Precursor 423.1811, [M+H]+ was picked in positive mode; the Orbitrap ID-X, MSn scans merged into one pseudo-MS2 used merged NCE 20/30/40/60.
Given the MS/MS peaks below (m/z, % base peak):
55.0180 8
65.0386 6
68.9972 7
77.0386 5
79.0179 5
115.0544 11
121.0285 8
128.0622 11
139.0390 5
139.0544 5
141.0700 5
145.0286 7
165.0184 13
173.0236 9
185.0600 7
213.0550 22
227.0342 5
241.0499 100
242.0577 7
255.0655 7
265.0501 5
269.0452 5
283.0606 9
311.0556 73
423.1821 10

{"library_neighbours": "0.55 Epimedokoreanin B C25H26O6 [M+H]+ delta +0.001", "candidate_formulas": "C21H23ClN8 (+1.0 ppm), C18H24ClFN8O (-1.8 ppm), C25H26O6 (+2.1 ppm), C15H25ClF2N8O2 (-4.5 ppm), C12H28F2N6O6S (-4.9 ppm); 81 CHNOPSFCl formulas within 5 ppm", "formula": "C25H26O6", "np_class": "Shikimates and Phenylpropanoids; Flavonoids", "groups": "phenol, benzene ring, prenyl", "smiles": "CC(C)=CCc1c(-c2ccc(O)cc2O)oc2c(CC=C(C)C)c(O)cc(O)c2c1=O", "name": "Mulberrin"}
